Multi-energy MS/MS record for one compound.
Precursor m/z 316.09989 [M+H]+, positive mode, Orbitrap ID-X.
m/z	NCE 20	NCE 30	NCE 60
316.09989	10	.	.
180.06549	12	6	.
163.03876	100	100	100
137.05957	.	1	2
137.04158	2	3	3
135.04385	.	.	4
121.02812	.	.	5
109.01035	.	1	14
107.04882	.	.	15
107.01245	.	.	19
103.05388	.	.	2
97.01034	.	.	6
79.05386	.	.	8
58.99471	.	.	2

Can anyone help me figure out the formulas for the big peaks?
180.06549 C9H10NO3+, 163.03876 C9H7O3+, 109.01035 C6H5S+, 107.04882 C7H7O+, 107.01245 C6H3O2+
Identify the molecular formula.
C17H17NO3S
Give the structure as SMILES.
O=C(NCC1(c2ccsc2)CC1)c1cccc2c1OCCO2
What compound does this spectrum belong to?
N-{[1-(thiophen-3-yl)cyclopropyl]methyl}-2,3-dihydro-1,4-benzodioxine-5-carboxamide
